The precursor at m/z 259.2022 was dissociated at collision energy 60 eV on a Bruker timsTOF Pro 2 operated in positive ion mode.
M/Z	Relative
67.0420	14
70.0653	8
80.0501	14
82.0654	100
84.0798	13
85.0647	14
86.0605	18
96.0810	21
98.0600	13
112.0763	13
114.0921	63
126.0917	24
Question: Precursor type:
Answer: [M+H]+
Question: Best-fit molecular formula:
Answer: C13H26N2O3
Question: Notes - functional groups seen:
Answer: amide, alcohol, methoxy, tertiary amine, pyrrolidine
Question: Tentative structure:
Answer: CNC(=O)C1(COC)CCCN1CCC(C)(C)O
